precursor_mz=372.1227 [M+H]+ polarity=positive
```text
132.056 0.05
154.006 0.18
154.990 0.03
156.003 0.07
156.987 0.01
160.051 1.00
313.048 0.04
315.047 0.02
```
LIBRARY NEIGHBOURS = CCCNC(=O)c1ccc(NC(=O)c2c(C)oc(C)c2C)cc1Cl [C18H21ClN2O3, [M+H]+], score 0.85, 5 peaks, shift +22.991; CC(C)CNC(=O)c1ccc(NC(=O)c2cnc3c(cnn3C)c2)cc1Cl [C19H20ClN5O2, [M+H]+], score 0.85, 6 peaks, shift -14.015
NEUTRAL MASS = 371.1149
FORMULA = C18H18ClN5O2
GROUPS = amide; benzene ring; pyridine; pyrazole; aryl chloride
SMILES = CCCNC(=O)c1ccc(NC(=O)c2cnc3n[nH]c(C)c3c2)cc1Cl
NAME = N-[3-chloro-4-(propylcarbamoyl)phenyl]-3-methyl-2H-pyrazolo[3,4-b]pyridine-5-carboxamide
INSTRUMENT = Bruker timsTOF Pro 2
COLLISION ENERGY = 40 eV
CCS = 197.0
